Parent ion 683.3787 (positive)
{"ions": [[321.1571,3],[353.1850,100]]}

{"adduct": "[2M+Na]+", "formula": "C19H26N2O3", "groups": "amide; methoxy; benzene ring", "smiles": "COC(C)(CNC(=O)c1cccc(NC(=O)C2CC2C)c1)C1CC1", "instrument": "Bruker timsTOF Pro 2", "collision_energy": "40 eV", "ccs": "269.5"}
